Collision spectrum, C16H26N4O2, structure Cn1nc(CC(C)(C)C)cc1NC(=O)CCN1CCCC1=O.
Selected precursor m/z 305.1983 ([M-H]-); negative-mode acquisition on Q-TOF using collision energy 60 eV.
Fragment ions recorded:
[84.046, 1000];[94.041, 71];[120.046, 48];[148.052, 176];[151.112, 234];[163.075, 119];[164.119, 57];[166.135, 114]
